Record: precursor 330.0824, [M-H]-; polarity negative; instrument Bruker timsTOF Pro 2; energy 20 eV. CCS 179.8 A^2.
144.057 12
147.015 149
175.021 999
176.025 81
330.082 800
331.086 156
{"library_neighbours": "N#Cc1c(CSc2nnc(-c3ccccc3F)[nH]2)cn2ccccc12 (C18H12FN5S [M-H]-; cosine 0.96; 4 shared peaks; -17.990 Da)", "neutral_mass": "331.0892", "formula": "C18H13N5S", "fragments": "175.021 C8H5N3S-", "groups": "nitrile; thioether; benzene ring; pyridine", "smiles": "N#Cc1c(CSc2nnc(-c3ccccc3)[nH]2)cn2ccccc12"}
